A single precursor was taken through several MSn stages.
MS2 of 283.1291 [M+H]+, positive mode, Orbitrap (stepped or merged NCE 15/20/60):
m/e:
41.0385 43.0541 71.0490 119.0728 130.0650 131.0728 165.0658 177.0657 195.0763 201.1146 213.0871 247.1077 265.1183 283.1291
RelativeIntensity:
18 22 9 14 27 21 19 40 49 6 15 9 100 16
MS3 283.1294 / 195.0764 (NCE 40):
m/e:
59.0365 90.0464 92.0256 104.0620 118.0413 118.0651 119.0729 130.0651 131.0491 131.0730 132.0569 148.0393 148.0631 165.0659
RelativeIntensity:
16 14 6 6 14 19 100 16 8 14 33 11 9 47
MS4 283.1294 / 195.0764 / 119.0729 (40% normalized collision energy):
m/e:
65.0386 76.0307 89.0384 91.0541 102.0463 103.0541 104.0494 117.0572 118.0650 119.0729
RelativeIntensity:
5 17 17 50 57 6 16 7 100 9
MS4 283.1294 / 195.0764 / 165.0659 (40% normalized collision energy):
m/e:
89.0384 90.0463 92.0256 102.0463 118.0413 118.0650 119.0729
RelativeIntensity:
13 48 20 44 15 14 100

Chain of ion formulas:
C13H19N2O5+, minus C4H8O2 gives C9H11N2O3+, minus CH2NO3 gives C8H9N+
C13H19N2O5+, minus C4H8O2 gives C9H11N2O3+, minus CH2O gives C8H9N2O2+
Which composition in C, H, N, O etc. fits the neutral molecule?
C13H18N2O5
Enter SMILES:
CC(C)C(=O)NC(CO)C(O)c1ccc([N+](=O)[O-])cc1
Identify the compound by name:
Corynecin III
